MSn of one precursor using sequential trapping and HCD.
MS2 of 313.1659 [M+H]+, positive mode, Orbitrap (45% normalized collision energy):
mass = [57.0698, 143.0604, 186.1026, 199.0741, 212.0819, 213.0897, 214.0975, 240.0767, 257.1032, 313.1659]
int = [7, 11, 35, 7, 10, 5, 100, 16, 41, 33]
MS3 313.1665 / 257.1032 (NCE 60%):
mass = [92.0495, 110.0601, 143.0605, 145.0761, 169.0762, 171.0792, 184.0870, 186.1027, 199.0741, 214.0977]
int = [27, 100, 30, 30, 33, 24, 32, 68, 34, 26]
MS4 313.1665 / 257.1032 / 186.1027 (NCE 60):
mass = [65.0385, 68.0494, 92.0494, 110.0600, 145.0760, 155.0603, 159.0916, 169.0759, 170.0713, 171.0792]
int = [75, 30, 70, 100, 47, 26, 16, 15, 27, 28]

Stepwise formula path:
C17H21N4O2+, minus C4H8 gives C13H13N4O2+, minus C2HNO2 gives C11H12N3+
Assigned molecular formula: C17H20N4O2. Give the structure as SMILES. CCC(C)NC(=O)c1cc2c(=O)n3cccc(C)c3nc2n1C.
